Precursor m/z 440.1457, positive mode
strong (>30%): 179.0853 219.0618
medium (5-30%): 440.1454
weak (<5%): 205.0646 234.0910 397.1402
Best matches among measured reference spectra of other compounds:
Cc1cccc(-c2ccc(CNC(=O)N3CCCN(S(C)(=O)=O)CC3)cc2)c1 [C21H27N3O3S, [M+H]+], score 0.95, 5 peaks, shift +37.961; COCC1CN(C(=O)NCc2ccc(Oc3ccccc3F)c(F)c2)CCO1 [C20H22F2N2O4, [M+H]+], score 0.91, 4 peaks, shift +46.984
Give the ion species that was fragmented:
[M+H]+
Enter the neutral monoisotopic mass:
439.1377
Neutral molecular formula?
C20H23F2N3O4S
Which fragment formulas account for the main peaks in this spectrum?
219.0618 C13H9F2O+
Structure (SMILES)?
CS(=O)(=O)N1CCCN(C(=O)NCc2ccc(Oc3ccccc3F)c(F)c2)CC1
Instrument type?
Bruker timsTOF Pro 2
Collision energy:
20 eV
CCS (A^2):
198.6
